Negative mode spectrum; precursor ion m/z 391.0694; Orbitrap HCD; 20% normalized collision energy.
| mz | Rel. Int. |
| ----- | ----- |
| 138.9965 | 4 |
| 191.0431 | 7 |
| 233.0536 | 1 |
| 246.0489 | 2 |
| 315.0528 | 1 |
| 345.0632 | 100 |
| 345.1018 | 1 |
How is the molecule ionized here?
[M+HCOO]-
Formulas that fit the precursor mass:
C13H13F3N4O2S (+0.2 ppm), C14H19Cl2F3O2 (-0.6 ppm), C12H24Cl2N2OS2 (+1.4 ppm); 54 CHNOPSFCl formulas within 5 ppm
Suggest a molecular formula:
C13H13F3N4O2S
Assign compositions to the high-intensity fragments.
345.0632 C13H12F3N4O2S-
Tentative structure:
O=C(Cn1nc(C(F)(F)F)c2c1CCOC2)NCc1nccs1
